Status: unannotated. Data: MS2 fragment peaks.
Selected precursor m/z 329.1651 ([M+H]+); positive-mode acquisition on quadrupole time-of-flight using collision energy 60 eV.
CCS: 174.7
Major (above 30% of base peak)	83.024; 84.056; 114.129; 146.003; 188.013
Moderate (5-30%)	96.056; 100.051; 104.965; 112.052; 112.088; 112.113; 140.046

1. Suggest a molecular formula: C14H24N4O3S
2. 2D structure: CCn1c(C)nnc1S(=O)(=O)CC(=O)N1C(C)CCCC1C
